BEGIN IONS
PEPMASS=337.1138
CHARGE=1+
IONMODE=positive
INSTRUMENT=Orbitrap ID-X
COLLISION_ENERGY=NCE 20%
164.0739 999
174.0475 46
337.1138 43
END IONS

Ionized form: [M+H]+
Mass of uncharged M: 336.1068
Neutral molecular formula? C12H18F2N4O3S
Precursor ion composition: C12H19F2N4O3S+
How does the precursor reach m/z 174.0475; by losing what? C6H13NO2S
Detected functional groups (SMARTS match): sulfone, urea, pyrazole
Tentative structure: CC1CCN(C(=O)Nc2cnn(CC(F)F)c2)CCS1(=O)=O
